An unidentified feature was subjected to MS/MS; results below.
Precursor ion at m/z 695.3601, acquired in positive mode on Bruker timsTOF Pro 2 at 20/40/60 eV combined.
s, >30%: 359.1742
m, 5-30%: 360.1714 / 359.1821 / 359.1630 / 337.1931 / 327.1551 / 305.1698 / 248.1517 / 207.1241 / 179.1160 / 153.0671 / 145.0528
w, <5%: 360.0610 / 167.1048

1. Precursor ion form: [2M+Na]+
2. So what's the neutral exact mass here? 336.1849
3. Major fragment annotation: 359.1742 C18H25FN2NaO3+, 179.1160 C8H16N2NaO+
4. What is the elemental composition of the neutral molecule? C18H25FN2O3
5. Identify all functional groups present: amide, secondary amine, benzene ring, aryl fluoride
6. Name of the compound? 2-(4-fluorophenoxy)-2-methyl-1-{3-[(oxan-4-yl)amino]azetidin-1-yl}propan-1-one
7. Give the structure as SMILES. CC(C)(Oc1ccc(F)cc1)C(=O)N1CC(NC2CCOCC2)C1
